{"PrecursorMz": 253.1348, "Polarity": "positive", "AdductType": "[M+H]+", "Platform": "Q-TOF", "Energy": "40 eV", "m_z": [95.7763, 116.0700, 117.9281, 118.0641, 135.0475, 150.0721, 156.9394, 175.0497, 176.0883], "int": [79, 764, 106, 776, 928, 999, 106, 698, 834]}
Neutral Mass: 252.1274
Precursor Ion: C13H18FN2O2+
Fragments: 176.0883 C11H11FN+, 150.0721 C9H9FN+, 135.0475 C8H6FN+, 118.0641 C8H8N+, 116.0700 C5H10NO2+
Formula: C13H17FN2O2
Rdbe: 6
Groups: amide, methoxy, secondary amine, benzene ring, piperazine, aryl fluoride
Smiles: COCC(=O)N1CCNCC1c1cccc(F)c1
